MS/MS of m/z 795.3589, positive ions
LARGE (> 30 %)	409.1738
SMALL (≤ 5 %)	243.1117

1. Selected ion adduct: [2M+Na]+
2. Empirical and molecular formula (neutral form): C21H26N2O5
3. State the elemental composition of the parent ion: C42H52N4NaO10+
4. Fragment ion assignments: 409.1738 C21H26N2NaO5+
5. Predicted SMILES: COc1ccccc1OCC(=O)N1CCC(NC(=O)c2cc(C)oc2C)CC1
6. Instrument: Bruker timsTOF Pro 2
7. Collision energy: stepped 20/40/60 eV
8. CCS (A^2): 275.4
